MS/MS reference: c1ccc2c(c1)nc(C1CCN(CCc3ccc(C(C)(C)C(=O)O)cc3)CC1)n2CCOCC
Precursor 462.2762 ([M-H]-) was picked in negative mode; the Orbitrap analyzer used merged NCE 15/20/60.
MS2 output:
strong (>30%): 462.275 [C28H36N3O3-] 372.243 [C25H30N3-] 346.227 [C23H28N3-]
medium (5-30%): 450.274 [C27H36N3O3-] 418.283 [C27H36N3O-] 226.134 [C14H16N3-] 200.119 [C12H14N3-]
